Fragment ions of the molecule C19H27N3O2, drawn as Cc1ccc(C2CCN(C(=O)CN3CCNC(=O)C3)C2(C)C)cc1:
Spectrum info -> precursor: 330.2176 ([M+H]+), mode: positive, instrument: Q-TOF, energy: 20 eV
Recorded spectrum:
Large, >30%: 302.2232, 330.2186, 113.0715, 173.1333 | Medium, 5-30%: 85.0760, 202.1598 | Small, <5%: 170.0925, 131.0860
